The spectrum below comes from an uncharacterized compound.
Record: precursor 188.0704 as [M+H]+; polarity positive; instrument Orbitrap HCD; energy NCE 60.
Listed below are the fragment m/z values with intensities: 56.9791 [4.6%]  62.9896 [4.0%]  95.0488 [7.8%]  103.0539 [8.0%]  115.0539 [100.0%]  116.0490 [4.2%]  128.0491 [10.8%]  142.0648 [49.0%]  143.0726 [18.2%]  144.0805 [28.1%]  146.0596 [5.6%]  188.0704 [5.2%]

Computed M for [M+H]+: 188.0704 - 1.0073 = 187.0631
There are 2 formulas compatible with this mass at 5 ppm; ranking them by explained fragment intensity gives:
C11H9NO2 -1.1 ppm, 96%
C6H10ClN5 +3.5 ppm, 0%
m/z 142.0648 fits C10H8N+ from C11H9NO2 but has no sub-formula in C6H10ClN5.
The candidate C11H9NO2 wins on explained fragment intensity; error -1.1 ppm, RDBE 8.
Fragment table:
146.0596 C9H8NO+, loss of C2H2O
144.0805 C10H10N+, loss of carbon dioxide (CO2)
143.0726 C10H9N+, loss of CHO2
142.0648 C10H8N+, loss of formic acid (or H2O + CO) (CH2O2)
128.0491 C9H6N+, loss of C2H4O2
Fragment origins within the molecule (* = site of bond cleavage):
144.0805 *c1cc2ccccc2nc1C
143.0726 *c1cc2ccccc2nc1C
142.0648 *c1cc2ccccc2nc1C
128.0491 *c1cc2ccccc2nc1*
Correct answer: Cc1nc2ccccc2cc1C(=O)O with formula C11H9NO2
